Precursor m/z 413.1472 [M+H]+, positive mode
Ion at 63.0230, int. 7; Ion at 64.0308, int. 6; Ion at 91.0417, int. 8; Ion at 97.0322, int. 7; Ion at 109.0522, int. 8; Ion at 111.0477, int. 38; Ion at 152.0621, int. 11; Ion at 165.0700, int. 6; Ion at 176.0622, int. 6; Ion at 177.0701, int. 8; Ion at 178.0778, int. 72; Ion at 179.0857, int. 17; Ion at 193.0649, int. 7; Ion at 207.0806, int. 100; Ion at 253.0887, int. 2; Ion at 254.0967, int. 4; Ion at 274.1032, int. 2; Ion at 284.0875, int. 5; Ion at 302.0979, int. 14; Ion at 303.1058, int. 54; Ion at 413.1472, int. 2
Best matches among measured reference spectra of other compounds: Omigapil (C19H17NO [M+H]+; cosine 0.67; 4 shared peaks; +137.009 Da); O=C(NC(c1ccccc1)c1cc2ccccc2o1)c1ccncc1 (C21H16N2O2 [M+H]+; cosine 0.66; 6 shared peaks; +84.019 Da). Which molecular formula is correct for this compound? C26H18F2N2O. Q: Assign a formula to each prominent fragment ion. 303.1058 C20H14FNO+; 302.0979 C20H13FNO+; 207.0806 C15H11O+; 179.0857 C14H11+; 178.0778 C14H10+; 152.0621 C12H8+; 111.0477 C6H6FN+; 91.0417 C6H5N+. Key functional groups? ketone, benzene ring, pyridine, aryl fluoride. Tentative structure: O=C1c2ccccc2C(Cc2ccnc(F)c2)(Cc2ccnc(F)c2)c2ccccc21. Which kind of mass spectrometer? Orbitrap ID-X, MSn scans merged into one pseudo-MS2. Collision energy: merged NCE 20/30/40/60.
